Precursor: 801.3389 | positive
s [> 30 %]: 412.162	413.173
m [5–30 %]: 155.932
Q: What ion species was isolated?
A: [2M+Na]+
Q: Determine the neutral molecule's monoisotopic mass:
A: 389.1739
Q: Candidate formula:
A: C23H23N3O3
Q: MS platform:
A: Bruker timsTOF Pro 2
Q: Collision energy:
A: 60 eV
Q: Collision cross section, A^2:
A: 277.3
